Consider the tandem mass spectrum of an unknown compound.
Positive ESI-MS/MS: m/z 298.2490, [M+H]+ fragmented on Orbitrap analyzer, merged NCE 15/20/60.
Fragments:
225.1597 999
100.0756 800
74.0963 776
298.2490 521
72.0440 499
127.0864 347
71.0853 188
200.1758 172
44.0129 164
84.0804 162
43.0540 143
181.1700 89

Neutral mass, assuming [M+H]+: 298.2490 - 1.0073 = 297.2417 Da.
Within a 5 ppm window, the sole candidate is C16H31N3O2 (error +0.3 ppm, RDBE 3).
Consistent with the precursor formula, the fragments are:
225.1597 C12H21N2O2+, loss of diethylamine (C4H11N)
200.1758 C10H22N3O+, loss of C6H10O
127.0864 C6H11N2O+, loss of C10H21NO
100.0756 C5H10NO+, loss of C11H22N2O
74.0963 C4H12N+, loss of C12H20N2O2
72.0440 C3H6NO+, loss of C13H26N2O
71.0853 C5H11+, loss of C11H21N3O2
These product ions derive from CCC(CC)C(=O)N1CCC(NC(=O)N(CC)CC)CC1, molecular formula C16H31N3O2.
